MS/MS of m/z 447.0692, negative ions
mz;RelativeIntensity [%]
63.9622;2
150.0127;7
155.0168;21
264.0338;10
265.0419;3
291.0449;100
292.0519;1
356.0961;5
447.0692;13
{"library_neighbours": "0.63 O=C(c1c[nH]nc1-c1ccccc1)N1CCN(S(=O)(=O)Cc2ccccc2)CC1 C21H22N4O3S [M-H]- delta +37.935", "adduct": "[M-H]-", "formula": "C21H16N6O2S2", "class": "Toluenes", "smiles": "c1cc(Nc2nc3ccccc3nc2NS(=O)(=O)c2ccc(C)cc2)cc2nsnc12", "instrument": "Orbitrap ID-X", "collision_energy": "NCE 45%"}
